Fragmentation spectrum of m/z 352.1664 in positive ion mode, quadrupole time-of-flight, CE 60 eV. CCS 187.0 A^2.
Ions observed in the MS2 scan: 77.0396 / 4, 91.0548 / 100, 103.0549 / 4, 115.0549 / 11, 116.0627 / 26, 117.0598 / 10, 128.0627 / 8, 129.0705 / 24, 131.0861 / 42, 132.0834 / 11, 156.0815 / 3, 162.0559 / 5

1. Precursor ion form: [M+H]+
2. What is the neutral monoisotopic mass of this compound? 351.1583
3. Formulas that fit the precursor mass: C20H21N3O3 (+2.4 ppm), C12H25N5O5S (+4.2 ppm), C15H21F4N3O2 (+6.1 ppm), C16H27ClFNO4 (-6.1 ppm); 51 CHNOPSFCl formulas within 10 ppm
4. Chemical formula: C20H21N3O3
5. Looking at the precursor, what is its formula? C20H22N3O3+
6. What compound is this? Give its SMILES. CC1c2ccccc2CCN1C(=O)NCCn1c(=O)oc2ccccc21
